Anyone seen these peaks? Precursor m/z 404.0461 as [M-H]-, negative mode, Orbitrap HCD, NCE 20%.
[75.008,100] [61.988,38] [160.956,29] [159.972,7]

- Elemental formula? C20H17Cl2NO4
- Identify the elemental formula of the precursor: C20H16Cl2NO4-
- Compound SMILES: O=C(COc1ccc(Cl)cc1Cl)NCC(O)c1ccc(-c2ccco2)cc1
- Give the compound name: 2-(2,4-dichlorophenoxy)-N-{2-[4-(furan-2-yl)phenyl]-2-hydroxyethyl}acetamide
